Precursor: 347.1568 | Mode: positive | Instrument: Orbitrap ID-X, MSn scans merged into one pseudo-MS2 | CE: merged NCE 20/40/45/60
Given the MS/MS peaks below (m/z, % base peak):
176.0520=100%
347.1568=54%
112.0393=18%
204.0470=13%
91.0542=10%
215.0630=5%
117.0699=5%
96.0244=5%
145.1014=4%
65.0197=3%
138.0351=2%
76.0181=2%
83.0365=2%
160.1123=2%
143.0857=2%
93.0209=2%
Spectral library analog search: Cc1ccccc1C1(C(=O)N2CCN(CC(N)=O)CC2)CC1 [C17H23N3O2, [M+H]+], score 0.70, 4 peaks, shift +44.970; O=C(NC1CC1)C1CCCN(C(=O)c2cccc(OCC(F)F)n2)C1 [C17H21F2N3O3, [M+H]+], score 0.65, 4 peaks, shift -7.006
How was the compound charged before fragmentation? [M+H]+
Formulas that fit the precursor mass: C13H28ClFN2O3S (+0.6 ppm), C19H20F2N2O2 (+0.7 ppm), C12H28FN2O4PS (+1.1 ppm), C9H18F4N8O2 (+1.8 ppm), C14H20F6N2O (+4.5 ppm); 33 CHNOPSFCl formulas within 5 ppm
Write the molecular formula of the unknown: C19H20F2N2O2
Structural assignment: O=C(c1cc(OCC(F)F)ccn1)N1CCC(Cc2ccccc2)C1
